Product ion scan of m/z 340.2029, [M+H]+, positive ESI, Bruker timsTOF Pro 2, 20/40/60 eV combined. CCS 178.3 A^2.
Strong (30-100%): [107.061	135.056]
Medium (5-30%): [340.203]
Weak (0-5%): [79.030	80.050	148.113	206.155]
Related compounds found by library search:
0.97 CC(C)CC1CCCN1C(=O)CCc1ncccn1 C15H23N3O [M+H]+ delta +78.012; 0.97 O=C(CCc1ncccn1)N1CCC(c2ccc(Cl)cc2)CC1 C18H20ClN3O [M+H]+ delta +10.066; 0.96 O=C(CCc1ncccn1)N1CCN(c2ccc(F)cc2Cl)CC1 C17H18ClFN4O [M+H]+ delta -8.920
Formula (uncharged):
C20H25N3O2
Candidate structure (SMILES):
Cc1ccc(C)c(C2CN(C(=O)CCc3ccncn3)C(C)CO2)c1
